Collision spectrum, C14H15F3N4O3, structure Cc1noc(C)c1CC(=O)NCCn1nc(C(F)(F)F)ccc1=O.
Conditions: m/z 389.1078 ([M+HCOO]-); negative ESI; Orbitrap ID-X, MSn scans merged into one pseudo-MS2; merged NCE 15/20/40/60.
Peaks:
(41.0031 : 8);(44.9977 : 67);(66.9989 : 38);(87.0051 : 17);(94.9939 : 15);(115.0001 : 54);(135.0063 : 2);(163.0123 : 100);(343.1017 : 19);(345.1172 : 3)
